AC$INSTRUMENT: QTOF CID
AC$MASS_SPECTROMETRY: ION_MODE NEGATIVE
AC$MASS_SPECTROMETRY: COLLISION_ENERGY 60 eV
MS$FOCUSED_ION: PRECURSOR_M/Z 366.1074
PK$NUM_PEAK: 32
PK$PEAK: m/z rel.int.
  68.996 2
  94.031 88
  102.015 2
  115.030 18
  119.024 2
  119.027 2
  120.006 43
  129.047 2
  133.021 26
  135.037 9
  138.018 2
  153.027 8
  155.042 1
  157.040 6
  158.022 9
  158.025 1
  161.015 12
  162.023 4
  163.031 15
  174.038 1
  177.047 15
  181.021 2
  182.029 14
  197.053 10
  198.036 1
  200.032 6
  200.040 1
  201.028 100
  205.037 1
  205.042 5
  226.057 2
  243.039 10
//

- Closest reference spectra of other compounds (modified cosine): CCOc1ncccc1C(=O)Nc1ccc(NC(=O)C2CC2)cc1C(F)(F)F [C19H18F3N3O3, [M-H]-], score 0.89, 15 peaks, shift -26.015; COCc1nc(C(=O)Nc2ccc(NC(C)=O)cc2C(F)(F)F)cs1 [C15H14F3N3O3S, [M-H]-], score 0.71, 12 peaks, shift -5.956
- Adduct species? [M-H]-
- Anyone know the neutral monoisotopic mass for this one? 367.1144
- Possible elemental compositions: C17H16F3N3O3 (+0.8 ppm), C15H21N5O2S2 (+2.7 ppm), C12H14F5N7O (-9.1 ppm); 105 CHNOPSFCl formulas within 10 ppm
- Suggest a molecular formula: C17H16F3N3O3
- Write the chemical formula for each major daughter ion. 201.028 C8H4F3N2O-; 182.029 C8H4F2N2O-; 177.047 C9H6FN2O-
- Which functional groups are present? amide, benzene ring, pyridine, trifluoromethyl
- Write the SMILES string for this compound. CCOc1ncccc1C(=O)Nc1ccc(NC(C)=O)cc1C(F)(F)F
